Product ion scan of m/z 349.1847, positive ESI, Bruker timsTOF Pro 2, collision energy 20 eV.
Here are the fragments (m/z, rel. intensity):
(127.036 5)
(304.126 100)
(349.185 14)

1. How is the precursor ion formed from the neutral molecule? [M+H]+
2. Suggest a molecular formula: C18H22F2N4O
3. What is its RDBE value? 9
4. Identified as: N-[(3,4-difluorophenyl)methyl]-N-[2-(dimethylamino)ethyl]-2-(methylamino)pyridine-4-carboxamide
5. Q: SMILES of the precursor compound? c1cnc(NC)cc1C(=O)N(CCN(C)C)Cc1ccc(F)c(F)c1
